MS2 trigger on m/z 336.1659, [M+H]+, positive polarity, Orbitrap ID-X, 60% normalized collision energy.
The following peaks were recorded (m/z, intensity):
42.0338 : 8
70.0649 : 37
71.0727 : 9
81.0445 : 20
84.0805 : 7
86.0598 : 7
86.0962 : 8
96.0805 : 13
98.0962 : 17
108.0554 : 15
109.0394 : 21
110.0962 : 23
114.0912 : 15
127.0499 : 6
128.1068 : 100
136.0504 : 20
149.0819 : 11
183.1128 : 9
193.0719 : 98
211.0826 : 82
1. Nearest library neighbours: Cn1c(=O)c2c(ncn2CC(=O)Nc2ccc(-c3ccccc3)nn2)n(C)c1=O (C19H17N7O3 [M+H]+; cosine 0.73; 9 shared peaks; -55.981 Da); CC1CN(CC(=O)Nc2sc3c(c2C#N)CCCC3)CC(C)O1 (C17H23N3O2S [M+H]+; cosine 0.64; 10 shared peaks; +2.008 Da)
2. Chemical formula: C15H21N5O4
3. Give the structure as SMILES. CC1CN(C(=O)Cn2cnc3c2c(=O)n(C)c(=O)n3C)CC(C)O1
